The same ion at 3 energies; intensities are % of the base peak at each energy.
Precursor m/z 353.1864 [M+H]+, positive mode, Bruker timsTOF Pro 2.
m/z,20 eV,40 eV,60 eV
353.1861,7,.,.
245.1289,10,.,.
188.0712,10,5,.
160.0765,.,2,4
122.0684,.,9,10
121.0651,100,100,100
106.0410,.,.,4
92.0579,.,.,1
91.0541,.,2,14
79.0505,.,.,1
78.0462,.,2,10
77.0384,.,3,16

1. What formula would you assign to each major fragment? 188.0712 C11H10NO2+; 121.0651 C8H9O+; 91.0541 C7H7+; 78.0462 C6H6+; 77.0384 C6H5+
2. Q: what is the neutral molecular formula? C21H24N2O3
3. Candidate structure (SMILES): CCN(Cc1ccc(OC)cc1)C(=O)c1cccc(N2CCCC2=O)c1
